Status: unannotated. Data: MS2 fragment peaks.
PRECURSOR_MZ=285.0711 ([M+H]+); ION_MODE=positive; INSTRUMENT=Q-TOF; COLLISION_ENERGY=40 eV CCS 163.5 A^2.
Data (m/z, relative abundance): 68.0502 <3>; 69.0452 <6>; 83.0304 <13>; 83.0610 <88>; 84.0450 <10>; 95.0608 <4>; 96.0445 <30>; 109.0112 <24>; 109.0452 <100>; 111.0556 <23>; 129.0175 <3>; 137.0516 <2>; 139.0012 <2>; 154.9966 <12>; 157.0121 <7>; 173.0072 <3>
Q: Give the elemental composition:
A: C12H13FN2O3S
Q: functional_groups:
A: sulfonamide; benzene ring; aryl fluoride
Q: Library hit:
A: 3-fluoro-2-methyl-N-[(4-methyl-1,3-oxazol-5-yl)methyl]benzene-1-sulfonamide
Q: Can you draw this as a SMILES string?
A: N(Cc1ocnc1C)S(=O)(=O)c1cccc(F)c1C
